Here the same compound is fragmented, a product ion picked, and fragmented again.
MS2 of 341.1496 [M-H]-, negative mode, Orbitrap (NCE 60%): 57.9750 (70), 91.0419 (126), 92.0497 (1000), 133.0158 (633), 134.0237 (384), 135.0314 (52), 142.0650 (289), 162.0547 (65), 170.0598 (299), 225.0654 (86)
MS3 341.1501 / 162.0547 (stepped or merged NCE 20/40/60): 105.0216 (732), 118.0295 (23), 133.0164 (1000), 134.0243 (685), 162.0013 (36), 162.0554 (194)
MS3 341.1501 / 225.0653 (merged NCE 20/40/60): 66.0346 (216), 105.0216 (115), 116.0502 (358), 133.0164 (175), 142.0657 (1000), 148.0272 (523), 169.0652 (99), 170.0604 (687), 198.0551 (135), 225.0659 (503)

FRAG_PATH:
C19H21N2O4-, minus C6H12O2 gives C13H9N2O2-
1. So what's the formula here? C19H22N2O4
2. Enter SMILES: CCOc1cc(C=NNc2ccccc2C(=O)O)ccc1OC(C)C
